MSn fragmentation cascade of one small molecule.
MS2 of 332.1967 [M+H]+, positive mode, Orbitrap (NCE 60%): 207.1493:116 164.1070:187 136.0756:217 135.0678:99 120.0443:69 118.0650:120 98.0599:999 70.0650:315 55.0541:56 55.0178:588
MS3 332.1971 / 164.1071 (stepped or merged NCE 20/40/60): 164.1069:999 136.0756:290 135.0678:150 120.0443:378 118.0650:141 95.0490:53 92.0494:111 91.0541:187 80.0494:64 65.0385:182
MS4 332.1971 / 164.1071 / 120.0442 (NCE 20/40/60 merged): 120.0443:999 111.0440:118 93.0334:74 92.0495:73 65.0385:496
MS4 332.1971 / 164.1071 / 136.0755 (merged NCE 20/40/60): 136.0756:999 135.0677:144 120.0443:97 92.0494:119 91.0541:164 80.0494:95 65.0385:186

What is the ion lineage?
C18H26N3O3+, minus C8H12N2O2 gives C10H14NO+, minus C3H8 gives C7H6NO+
C18H26N3O3+, minus C8H12N2O2 gives C10H14NO+, minus C2H4 gives C8H10NO+
1. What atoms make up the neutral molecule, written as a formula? C18H25N3O3
2. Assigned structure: CCOc1ccccc1N1CCN(C(=O)C2CCCC(=O)N2)CC1
